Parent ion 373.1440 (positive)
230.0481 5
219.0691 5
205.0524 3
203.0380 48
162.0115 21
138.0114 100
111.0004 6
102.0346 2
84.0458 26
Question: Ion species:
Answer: [M+H]+
Question: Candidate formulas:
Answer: C18H26Cl2N2O2 (-1.1 ppm), C19H21ClN4O2 (+3.8 ppm), C16H25Cl2F3N2 (+5.5 ppm); 105 CHNOPSFCl formulas within 10 ppm
Question: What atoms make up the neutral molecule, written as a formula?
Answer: C19H21ClN4O2
Question: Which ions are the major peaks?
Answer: 230.0481 C12H9ClN3+, 203.0380 C11H8ClN2+, 111.0004 C6H4Cl+, 84.0458 C4H6NO+
Question: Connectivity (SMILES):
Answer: Cc1cc(C(=O)NC2CCN(C(C)C)C2=O)nc(-c2ccc(Cl)cc2)n1
Question: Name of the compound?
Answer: 2-(4-chlorophenyl)-6-methyl-N-[2-oxo-1-(propan-2-yl)pyrrolidin-3-yl]pyrimidine-4-carboxamide
Question: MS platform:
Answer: Bruker timsTOF Pro 2
Question: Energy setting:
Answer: 60 eV
